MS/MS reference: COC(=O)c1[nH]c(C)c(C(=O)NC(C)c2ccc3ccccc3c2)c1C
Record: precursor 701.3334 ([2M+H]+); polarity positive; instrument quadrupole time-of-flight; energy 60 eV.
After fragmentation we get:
201.0669 4
197.0926 15
180.0678 2
165.0668 20
155.0865 100
CCS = 255.1
